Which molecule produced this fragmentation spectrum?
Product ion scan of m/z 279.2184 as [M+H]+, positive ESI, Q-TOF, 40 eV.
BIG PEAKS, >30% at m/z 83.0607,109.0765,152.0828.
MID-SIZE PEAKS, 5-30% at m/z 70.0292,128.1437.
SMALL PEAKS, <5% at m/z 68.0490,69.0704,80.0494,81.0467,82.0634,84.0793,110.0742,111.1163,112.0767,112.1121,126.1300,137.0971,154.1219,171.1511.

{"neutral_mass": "278.2107", "precursor_ion": "C15H27N4O+", "fragments": "152.0828 C7H10N3O+; 128.1437 C8H18N+; 109.0765 C6H9N2+; 83.0607 C4H7N2+; 70.0292 C3H4NO+", "formula": "C15H26N4O", "rdbe": "5", "groups": "urea; pyrazole", "smiles": "CC(NC(=O)N1CCCC(C)(C)CC1)c1cnn(C)c1", "name": "4,4-dimethyl-N-[1-(1-methyl-1H-pyrazol-4-yl)ethyl]azepane-1-carboxamide"}
